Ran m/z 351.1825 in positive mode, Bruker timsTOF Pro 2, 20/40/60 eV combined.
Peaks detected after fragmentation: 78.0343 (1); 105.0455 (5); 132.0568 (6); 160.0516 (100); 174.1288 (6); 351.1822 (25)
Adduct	[M+H]+
Formula	C20H22N4O2
Groups	amide, alcohol, benzene ring, piperidine, pyrazole, pyrimidine
Smiles	Cc1ccn2ncc(C(=O)N3CCC(c4ccccc4)C(CO)C3)c2n1
